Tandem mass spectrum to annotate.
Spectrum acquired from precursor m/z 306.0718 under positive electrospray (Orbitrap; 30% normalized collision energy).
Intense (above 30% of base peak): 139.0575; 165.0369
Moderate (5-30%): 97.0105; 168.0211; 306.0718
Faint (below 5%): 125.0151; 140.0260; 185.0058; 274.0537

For [M+H]+ the neutral molecule weighs 306.0718 - 1.0073 = 305.0645.
Formula: C16H16ClNOS, +1.3 ppm, RDBE 9 (one of 28 candidates at 5 ppm).
Peak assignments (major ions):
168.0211 C8H7ClNO+, loss of C8H10S
165.0369 C9H9OS+, loss of C7H8ClN
139.0575 C8H11S+, loss of C8H6ClNO
97.0105 C5H5S+, loss of C11H12ClNO
Identified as N-(5-chloro-2-methylphenyl)-4,5,6,7-tetrahydro-1-benzothiophene-3-carboxamide (C16H16ClNOS); SMILES: Cc1ccc(Cl)cc1NC(=O)c1csc2c1CCCC2
